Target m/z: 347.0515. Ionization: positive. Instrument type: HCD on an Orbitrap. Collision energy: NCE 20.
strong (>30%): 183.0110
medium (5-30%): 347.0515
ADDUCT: [M+H]+
CANDIDATE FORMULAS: C16H14N2O3S2 (-1.0 ppm), C8H16ClFN6O2S2 (-1.9 ppm), C17H15O4PS (+3.9 ppm), C8H13ClF2N6O3S (+4.6 ppm); 67 CHNOPSFCl formulas within 5 ppm
FORMULA: C16H14N2O3S2
GROUPS: amide, sulfone, benzene ring, thiazole
SMILES: Cc1nc2cc(NC(=O)c3ccccc3S(C)(=O)=O)ccc2s1
